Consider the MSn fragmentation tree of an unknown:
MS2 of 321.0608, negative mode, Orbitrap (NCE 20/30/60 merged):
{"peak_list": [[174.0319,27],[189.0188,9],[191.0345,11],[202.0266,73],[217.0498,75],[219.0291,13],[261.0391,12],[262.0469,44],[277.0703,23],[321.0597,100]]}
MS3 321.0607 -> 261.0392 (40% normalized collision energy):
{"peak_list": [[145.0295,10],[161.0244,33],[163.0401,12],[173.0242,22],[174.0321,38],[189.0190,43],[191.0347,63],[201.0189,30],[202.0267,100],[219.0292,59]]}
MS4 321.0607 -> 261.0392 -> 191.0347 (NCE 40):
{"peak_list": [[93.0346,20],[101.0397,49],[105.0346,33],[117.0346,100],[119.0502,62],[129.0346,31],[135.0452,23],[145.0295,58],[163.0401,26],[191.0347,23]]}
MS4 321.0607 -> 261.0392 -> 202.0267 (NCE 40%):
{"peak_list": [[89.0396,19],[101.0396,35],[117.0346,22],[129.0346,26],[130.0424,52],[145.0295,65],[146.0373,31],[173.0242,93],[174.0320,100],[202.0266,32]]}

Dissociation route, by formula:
C15H13O8- -(C2H4O2)-> C13H9O6- -(C3H2O2)-> C10H7O4-
C15H13O8- -(C2H4O2)-> C13H9O6- -(C2H3O2)-> C11H6O4-
Q: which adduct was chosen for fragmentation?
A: [M-H]-
Q: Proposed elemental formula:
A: C15H14O8
Q: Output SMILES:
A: COC(=O)c1c(O)c(O)cc2oc3c(c(=O)c12)COC(C)(O)C3
